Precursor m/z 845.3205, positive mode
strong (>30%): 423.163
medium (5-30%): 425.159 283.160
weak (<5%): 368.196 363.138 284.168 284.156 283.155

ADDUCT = [2M+H]+
NEUTRAL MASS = 422.1559
FORMULA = C18H26N6O2S2
FRAGMENTS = 423.163 C18H27N6O2S2+; 283.160 C13H23N4OS+
SMILES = Cc1csc(NC(=O)NCC2CCCC(CNC(=O)Nc3nc(C)cs3)C2)n1
INSTRUMENT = Bruker timsTOF Pro 2
COLLISION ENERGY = 20 eV
CCS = 278.5
